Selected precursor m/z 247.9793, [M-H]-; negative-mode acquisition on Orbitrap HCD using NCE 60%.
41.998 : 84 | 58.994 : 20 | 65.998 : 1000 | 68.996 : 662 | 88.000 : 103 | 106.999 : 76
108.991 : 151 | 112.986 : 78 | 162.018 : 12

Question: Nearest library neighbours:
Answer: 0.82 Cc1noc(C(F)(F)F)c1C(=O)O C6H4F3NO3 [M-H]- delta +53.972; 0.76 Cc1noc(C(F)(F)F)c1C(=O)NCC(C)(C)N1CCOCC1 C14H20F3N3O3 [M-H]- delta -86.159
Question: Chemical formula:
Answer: C6HF6NO3
Question: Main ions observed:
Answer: 106.999 C3F3N-; 68.996 CF3-; 65.998 C3NO-
Question: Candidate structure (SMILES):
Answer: O=C(O)c1c(C(F)(F)F)noc1C(F)(F)F
Question: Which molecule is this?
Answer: bis(trifluoromethyl)-1,2-oxazole-4-carboxylic acid
